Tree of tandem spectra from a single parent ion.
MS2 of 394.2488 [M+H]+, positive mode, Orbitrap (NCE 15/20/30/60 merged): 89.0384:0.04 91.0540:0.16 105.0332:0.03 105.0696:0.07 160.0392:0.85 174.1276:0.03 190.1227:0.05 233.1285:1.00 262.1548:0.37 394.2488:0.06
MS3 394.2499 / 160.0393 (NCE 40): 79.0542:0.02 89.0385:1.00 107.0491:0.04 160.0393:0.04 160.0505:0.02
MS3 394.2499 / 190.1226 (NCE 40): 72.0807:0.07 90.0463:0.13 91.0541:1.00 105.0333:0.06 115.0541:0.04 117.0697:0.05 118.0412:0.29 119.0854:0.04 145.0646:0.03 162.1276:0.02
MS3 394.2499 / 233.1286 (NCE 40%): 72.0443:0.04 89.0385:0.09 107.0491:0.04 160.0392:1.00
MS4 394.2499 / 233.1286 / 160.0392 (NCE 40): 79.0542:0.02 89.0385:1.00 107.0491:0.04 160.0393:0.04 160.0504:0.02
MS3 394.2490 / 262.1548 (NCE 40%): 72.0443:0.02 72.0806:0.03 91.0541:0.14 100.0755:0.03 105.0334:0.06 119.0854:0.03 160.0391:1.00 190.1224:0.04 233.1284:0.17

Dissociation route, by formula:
C24H32N3O2+, minus C15H26N2 gives C9H6NO2+
C24H32N3O2+, minus C12H16N2O gives C12H16NO+
C24H32N3O2+, minus C11H15N gives C13H17N2O2+, minus C4H11N gives C9H6NO2+
C24H32N3O2+, minus C10H12 gives C14H20N3O2+
What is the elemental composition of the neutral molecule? C24H31N3O2. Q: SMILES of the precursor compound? CCN(CC)C(=O)c1ccc(CNC(=O)N2CC(C)(C)C2c2ccccc2)cc1.
